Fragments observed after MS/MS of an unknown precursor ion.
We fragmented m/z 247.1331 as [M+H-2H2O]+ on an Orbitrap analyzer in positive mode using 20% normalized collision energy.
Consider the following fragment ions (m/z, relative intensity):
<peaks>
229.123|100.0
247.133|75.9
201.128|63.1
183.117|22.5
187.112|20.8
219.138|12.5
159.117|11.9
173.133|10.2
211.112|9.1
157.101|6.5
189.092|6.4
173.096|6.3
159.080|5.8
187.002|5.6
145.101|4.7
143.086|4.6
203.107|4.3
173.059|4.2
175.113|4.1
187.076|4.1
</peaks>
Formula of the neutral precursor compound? C15H22O5. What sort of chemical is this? Prenol lipids / Terpene lactones. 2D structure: C=C1C(=O)OC2C1CCC(C)C(CCC(=O)O)C2(C)O.
